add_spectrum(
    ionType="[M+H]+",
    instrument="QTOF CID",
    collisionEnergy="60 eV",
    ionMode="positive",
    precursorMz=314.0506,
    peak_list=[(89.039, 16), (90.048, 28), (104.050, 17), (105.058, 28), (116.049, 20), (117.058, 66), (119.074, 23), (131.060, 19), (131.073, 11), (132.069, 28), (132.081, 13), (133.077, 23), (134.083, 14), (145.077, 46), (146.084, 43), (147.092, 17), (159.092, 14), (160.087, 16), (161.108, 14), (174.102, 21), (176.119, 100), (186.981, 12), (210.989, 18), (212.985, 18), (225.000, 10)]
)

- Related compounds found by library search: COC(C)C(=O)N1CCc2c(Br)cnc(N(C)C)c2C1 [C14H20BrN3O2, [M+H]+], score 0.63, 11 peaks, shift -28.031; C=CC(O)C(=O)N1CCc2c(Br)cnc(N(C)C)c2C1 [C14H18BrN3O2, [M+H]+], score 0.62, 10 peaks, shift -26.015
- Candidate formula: C12H16BrN3O2
- Report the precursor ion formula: C12H17BrN3O2+
- Which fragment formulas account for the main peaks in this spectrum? 176.119 C10H14N3+; 146.084 C9H10N2+; 145.077 C9H9N2+; 132.069 C8H8N2+; 117.058 C8H7N+
- Contained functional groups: amide; alcohol; pyridine; aryl bromide
- Can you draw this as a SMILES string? CN(C)c1ncc(Br)c2c1CN(C(=O)CO)CC2
